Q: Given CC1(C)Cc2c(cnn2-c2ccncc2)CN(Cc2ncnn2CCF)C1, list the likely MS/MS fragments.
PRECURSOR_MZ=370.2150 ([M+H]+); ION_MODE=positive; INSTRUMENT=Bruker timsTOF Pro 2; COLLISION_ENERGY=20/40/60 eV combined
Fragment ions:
255.1606  999 C15H19N4+
370.2149  844 C19H25FN7+
212.1187  782 C13H14N3+
172.0878  255 C10H10N3+
184.0877  110 C11H10N3+
197.0946  98
145.0767  94 C9H9N2+
226.1339  85 C14H16N3+
185.0982  68
196.0877  62 C12H10N3+
CCS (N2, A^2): 190.1
